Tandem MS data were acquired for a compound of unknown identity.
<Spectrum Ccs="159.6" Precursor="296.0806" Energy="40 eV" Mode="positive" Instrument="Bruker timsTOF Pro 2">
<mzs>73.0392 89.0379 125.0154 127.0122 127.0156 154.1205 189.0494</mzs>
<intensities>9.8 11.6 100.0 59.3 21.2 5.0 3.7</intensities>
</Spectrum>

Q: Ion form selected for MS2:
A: [M+H-NH3]+
Q: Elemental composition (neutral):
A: C13H17ClN4O3
Q: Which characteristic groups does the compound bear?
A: amide, urea, benzene ring, aryl chloride
Q: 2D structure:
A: CC(Cc1ccccc1Cl)NC(=O)NC(C(N)=O)C(N)=O
Q: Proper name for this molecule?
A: 2-({[1-(2-chlorophenyl)propan-2-yl]carbamoyl}amino)propanediamide
